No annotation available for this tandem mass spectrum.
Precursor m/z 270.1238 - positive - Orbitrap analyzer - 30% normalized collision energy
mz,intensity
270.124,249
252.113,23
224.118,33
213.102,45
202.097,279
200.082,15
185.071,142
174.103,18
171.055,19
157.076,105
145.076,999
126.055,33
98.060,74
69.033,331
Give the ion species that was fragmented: [M+H]+. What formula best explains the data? C15H15N3O2. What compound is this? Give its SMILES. O=C(CNC(=O)C1CC1)Nc1cccc2ncccc12.
